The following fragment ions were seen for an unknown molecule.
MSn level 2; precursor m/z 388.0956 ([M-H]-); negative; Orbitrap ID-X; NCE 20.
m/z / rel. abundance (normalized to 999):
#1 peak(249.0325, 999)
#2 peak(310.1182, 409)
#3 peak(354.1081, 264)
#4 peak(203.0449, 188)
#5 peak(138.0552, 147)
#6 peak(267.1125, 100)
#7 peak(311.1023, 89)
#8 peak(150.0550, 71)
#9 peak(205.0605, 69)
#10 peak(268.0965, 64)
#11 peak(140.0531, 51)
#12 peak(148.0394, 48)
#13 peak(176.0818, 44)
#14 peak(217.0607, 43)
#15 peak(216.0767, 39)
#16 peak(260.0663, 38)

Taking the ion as [M-H]-, the neutral mass is 388.0956 + 1.0073 = 389.1029 Da.
For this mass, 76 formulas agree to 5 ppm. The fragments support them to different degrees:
C12H20N7O4PS -1.6 ppm, 100%
C13H20ClN7O3S -2.1 ppm, 100%
C14H23F3NO4PS -2.2 ppm, 100%
C18H19N3O5S -4.3 ppm, 100%
Candidate C18H19N3O5S preferred (-4.3 ppm, RDBE 11); candidates such as C12H20N7O4PS achieve the same coverage only with more heteroatom kinds.
Observed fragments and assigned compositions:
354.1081 C18H16N3O5-, loss of hydrogen sulfide (H2S)
311.1023 C17H15N2O4-, loss of CH3NOS
310.1182 C17H16N3O3-, loss of CH2O2S
249.0325 C11H9N2O3S-, loss of C7H9NO2
205.0605 C10H9N2O3-, loss of C8H9NO2S
203.0449 C10H7N2O3-, loss of C8H11NO2S
150.0550 C8H8NO2-, loss of C10H10N2O3S
140.0531 C7H10NS-, loss of C11H8N2O5
138.0552 C7H8NO2-, loss of C11H10N2O3S
Bond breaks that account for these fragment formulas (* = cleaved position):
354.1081 *CC(C=CC)=C(C(=O)O)N1C(=O)C(NC(=O)C(N)c2ccc(O)cc2)C1*
249.0325 *C(=O)NC1C(=O)N2C(C(*)=O)=C(C=CC)CSC12
205.0605 *C(=O)C(*)NC(=O)C(N)c1ccc(O)cc1
203.0449 *C(=O)C(*)NC(=O)C(N)c1ccc(O)cc1
Confirmed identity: Cefprozil, C18H19N3O5S, CC=CC1=C(C(=O)O)N2C(=O)C(NC(=O)C(N)c3ccc(O)cc3)C2SC1
Alternative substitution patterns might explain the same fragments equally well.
